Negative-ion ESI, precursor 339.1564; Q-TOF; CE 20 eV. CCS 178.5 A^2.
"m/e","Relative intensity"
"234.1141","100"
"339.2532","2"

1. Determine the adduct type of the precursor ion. [M+HCOO]-
2. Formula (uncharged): C15H22N2O4
3. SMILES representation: CCCc1occc1C(=O)N1CCCC(O)(CC(N)=O)C1
